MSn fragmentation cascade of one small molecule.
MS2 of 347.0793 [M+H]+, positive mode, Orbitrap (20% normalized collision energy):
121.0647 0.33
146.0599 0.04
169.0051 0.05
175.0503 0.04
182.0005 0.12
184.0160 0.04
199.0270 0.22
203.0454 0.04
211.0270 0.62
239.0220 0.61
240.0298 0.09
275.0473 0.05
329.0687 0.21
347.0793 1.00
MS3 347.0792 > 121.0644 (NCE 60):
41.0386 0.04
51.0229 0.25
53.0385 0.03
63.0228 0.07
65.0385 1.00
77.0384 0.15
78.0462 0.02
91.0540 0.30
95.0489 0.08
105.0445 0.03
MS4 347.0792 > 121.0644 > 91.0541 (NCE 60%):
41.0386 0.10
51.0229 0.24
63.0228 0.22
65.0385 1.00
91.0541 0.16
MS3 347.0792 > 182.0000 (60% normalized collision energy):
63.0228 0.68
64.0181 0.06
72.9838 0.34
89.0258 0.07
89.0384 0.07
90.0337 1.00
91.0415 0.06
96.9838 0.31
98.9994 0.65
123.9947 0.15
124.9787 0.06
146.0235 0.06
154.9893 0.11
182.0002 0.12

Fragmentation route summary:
C17H16ClN2O4+ -(C9H7ClN2O3)-> C8H9O+ -(CH2O)-> C7H7+
C17H16ClN2O4+ -(C9H11NO2)-> C8H5ClNO2+
Elemental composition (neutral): C17H15ClN2O4
Translate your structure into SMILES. Cc1ccc(OCC(=O)NN=Cc2cc3c(cc2Cl)OCO3)cc1
